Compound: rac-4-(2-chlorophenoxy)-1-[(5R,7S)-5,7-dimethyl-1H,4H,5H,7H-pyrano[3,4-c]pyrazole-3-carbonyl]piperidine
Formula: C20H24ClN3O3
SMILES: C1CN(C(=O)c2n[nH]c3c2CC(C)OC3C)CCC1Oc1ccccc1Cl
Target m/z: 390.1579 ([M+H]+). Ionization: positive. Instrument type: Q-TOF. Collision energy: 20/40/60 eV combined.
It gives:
mz	Height	Annotation
84.081	6	C5H10N+
135.056	54
179.083	100
197.092	2
208.109	5	C10H14N3O2+
212.085	8	C11H15ClNO+
262.156	19	C14H20N3O2+
390.158	84	C20H25ClN3O3+
